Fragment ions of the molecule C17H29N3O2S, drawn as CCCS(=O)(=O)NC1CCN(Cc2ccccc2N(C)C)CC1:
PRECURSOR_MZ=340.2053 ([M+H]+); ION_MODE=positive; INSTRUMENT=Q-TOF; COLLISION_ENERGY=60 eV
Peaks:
77.039	3	C6H5+
91.055	50	C7H7+
93.070	2	C7H9+
105.070	3	C8H9+
106.066	2	C7H8N+
115.055	2	C9H7+
117.058	2	C8H7N+
117.070	2	C9H9+
118.065	80	C8H8N+
119.073	34	C8H9N+
132.081	3	C9H10N+
134.097	100	C9H12N+
